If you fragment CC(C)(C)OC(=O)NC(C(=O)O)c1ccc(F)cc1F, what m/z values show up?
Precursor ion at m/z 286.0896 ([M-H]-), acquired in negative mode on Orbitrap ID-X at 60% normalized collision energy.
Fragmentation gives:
57.034;26[C3H5O-] 93.014;48[C6H2F-] 100.019;23 113.020;100[C6H3F2-] 120.025;19[C7H3FN-] 138.015;22[C7H2F2N-] 140.031;25[C7H4F2N-] 148.020;18
